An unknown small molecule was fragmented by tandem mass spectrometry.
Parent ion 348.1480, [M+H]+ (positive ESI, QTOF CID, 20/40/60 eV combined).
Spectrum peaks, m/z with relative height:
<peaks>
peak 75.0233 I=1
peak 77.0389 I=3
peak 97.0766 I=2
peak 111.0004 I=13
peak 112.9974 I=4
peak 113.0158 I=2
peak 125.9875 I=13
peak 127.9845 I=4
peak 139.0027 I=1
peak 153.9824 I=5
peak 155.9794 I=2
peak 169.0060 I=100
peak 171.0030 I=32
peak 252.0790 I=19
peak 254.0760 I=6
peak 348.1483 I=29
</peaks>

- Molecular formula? C18H22ClN3O2
- Which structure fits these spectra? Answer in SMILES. c1cnc(CC)n1C1CCCN(C(=O)c2cc(Cl)ccc2OC)C1
